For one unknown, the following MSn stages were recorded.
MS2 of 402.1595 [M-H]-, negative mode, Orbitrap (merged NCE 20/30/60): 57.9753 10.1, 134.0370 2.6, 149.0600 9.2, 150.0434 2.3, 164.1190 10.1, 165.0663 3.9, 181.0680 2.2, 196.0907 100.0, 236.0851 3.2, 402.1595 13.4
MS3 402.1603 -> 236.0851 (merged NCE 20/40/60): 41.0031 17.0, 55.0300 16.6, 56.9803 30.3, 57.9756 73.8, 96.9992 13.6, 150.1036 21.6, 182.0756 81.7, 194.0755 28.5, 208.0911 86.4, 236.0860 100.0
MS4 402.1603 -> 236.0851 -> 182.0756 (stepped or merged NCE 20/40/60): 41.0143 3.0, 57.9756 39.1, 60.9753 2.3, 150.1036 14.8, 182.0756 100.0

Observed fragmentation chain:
C19H24N5O3S- -(C8H10N2O2)-> C11H14N3OS- -(C3H2O)-> C8H12N3S-
Question: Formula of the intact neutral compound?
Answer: C19H25N5O3S
Question: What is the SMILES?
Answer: COc1ccc(C(=O)NNC(=O)CSc2nnc(C3CCCCC3)n2C)cc1
